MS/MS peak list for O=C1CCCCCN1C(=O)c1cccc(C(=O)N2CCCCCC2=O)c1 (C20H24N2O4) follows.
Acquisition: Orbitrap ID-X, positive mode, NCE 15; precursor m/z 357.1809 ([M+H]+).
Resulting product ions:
Large, >30%	244.097
Medium, 5-30%	96.081; 262.107; 357.180
